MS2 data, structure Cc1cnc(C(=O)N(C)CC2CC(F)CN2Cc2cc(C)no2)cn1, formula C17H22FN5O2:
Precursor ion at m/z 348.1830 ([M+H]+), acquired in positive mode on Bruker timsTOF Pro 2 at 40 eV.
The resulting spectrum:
{68.0501 | 0.06; 93.0453 | 0.17; 94.0657 | 0.10; 96.0449 | 1.00; 102.0718 | 0.08; 108.0812 | 0.05; 114.0718 | 0.38; 121.0402 | 0.08; 125.0714 | 0.08; 128.0874 | 0.09; 134.0721 | 0.07; 197.1089 | 0.46}
Ion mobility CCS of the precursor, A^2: 179.6
